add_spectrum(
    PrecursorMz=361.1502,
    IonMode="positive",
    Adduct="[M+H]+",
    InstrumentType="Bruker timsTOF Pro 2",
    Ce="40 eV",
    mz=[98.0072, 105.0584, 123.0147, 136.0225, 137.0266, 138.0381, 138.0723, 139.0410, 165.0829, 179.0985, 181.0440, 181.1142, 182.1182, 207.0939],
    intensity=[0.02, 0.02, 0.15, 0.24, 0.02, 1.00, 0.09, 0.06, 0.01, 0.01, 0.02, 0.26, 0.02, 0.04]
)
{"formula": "C18H21FN4OS", "smiles": "O=C(NC(c1nccs1)C1CC1)N1CCN(c2ccccc2F)CC1", "name": "N-[cyclopropyl(1,3-thiazol-2-yl)methyl]-4-(2-fluorophenyl)piperazine-1-carboxamide"}
